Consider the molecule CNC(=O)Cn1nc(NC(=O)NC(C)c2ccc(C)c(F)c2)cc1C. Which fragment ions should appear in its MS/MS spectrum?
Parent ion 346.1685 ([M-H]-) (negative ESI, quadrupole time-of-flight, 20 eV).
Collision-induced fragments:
dominant, > 30 %: 167.0934
intermediate, 5–30 %: 108.0566 / 193.0729 / 346.1677
minor, ≤ 5 %: 95.0485 / 110.0716 / 136.0527
CCS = 200.7
